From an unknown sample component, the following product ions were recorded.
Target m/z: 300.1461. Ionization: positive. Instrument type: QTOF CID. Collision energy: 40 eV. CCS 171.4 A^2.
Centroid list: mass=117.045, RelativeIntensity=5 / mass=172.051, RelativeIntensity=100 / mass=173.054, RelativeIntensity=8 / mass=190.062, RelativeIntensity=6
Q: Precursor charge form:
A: [M+H]+
Q: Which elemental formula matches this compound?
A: C15H17N5O2
Q: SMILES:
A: CC1CN(C(=O)c2ncn(-c3ccccc3)n2)CC1C(N)=O
